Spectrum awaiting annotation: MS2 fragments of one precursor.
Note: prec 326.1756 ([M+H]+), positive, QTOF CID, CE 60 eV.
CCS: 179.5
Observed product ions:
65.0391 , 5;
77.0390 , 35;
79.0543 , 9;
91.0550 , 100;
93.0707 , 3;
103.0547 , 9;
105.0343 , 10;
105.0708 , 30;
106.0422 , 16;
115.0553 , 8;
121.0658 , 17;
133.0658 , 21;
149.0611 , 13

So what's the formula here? C20H23NO3
Identify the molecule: N-[2-(3-ethoxyphenyl)cyclopropyl]-3-methoxy-4-methylbenzamide
SMILES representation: CCOc1cccc(C2CC2NC(=O)c2ccc(C)c(OC)c2)c1
